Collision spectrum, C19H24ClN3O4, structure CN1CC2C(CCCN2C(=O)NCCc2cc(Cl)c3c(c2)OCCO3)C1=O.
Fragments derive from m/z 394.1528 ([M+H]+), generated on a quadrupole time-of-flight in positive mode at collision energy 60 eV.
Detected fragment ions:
intense, >30%:
96.0812, 124.0760, 155.1183, 126.0921, 153.1029, 138.0919, 162.0683, 111.0556, 96.0450, 125.0714, 84.0809, 110.0606
moderate, 5-30%:
152.0940, 99.0560, 197.0369, 79.0539
Ion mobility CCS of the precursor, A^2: 188.3
